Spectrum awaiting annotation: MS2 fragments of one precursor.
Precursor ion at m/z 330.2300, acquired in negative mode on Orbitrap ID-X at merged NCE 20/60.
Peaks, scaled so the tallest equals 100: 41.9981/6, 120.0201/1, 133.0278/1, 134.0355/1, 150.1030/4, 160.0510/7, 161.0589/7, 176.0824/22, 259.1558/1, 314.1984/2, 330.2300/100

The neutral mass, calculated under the [M-H]- assumption, is 330.2300 + 1.0073 = 331.2373 Da.
Of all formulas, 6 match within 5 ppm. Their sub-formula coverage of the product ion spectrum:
C18H29N5O +0.2 ppm, 100%
C15H30FN5O2 -3.3 ppm, 23%
C16H34N3O2P -4.8 ppm, 23%
best_formula=C18H29N5O ppm_error=+0.2 rdbe=7
Assigned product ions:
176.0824 C9H10N3O-, loss of C9H18N2
161.0589 C8H7N3O-, loss of C10H21N2
160.0510 C8H6N3O-, loss of C10H22N2
150.1030 C8H12N3-, loss of C10H16N2O
41.9981 CNO-, loss of C17H28N4; cyanate
Matched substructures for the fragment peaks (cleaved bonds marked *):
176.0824 *C(=O)Nc1cnc(C(C)(C)C)nc1
150.1030 *Nc1cnc(C(C)(C)C)nc1
Candidate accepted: C1CCN(C2CCCN(C(=O)Nc3cnc(C(C)(C)C)nc3)C2)C1, C18H29N5O.
